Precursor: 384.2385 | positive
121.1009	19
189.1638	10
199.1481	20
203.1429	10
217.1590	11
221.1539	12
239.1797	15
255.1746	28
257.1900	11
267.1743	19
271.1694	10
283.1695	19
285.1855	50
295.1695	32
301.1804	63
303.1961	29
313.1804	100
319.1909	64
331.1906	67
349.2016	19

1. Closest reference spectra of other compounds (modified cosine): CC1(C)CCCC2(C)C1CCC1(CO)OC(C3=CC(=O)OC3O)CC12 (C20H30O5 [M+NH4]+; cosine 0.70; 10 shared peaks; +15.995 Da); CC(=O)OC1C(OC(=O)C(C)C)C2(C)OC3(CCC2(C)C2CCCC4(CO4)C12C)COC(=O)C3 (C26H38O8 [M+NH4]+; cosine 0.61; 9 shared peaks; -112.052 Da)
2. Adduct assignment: [M+NH4]+
3. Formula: C20H30O6
4. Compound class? Organoheterocyclic compounds > Dihydrofurans > Furanones
5. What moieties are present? lactone, alcohol, epoxide
6. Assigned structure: CC1CCC2(C)C(CC(O)C(O)C23CO3)C1(C)CCC1=CC(O)OC1=O
7. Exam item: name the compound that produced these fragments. challenge-230
8. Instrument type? Orbitrap ID-X
9. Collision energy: NCE 20%
